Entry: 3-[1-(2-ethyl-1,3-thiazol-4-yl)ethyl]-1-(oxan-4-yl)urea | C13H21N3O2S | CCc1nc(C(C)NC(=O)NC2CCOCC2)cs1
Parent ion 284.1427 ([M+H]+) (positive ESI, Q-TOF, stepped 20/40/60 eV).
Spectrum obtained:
- 85.0112	107
- 125.0298	90 (C6H7NS+)
- 140.0534	1000 (C7H10NS+)
- 157.0798	82 (C7H13N2S+)
- 183.0590	44 (C8H11N2OS+)
